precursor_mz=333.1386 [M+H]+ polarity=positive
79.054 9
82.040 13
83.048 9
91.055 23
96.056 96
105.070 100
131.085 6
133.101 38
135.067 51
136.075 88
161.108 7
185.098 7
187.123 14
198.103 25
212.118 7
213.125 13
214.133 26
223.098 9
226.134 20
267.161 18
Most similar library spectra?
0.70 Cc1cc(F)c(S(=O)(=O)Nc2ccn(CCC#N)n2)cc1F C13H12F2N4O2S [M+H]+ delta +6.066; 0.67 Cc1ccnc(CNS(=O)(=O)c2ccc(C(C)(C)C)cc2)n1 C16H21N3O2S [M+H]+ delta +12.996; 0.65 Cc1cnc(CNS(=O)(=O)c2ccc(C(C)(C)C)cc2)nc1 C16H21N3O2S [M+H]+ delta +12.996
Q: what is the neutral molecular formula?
C16H20N4O2S
MS2 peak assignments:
135.067 C6H7N4+, 133.101 C10H13+, 131.085 C10H11+, 105.070 C8H9+, 96.056 C4H6N3+, 91.055 C7H7+, 82.040 C3H4N3+
What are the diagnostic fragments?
91.055 = benzyl/tropylium
Annotated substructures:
nitrile, sulfonamide, benzene ring, pyrazole
Proposed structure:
CCc1ccc(S(=O)(=O)Nc2ccn(CCC#N)n2)cc1CC
Instrument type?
Bruker timsTOF Pro 2
Energy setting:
40 eV
Collision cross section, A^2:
182.9
